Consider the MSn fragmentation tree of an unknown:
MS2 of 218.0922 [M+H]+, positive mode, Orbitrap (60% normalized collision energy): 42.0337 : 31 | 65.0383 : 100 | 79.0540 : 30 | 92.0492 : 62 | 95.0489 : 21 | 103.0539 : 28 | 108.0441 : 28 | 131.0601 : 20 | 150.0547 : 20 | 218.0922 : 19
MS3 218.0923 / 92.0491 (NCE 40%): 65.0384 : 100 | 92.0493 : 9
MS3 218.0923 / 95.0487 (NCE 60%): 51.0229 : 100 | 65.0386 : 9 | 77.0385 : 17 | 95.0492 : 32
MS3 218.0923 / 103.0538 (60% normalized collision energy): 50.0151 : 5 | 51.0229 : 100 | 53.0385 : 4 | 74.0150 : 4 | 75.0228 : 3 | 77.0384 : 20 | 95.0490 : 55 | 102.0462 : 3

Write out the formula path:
C11H12N3O2+, minus C5H5N3O gives C6H7O+
Chemical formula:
C11H11N3O2
Inferred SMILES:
Cc1nc(C)n(-c2ccc(C(=O)O)cc2)n1
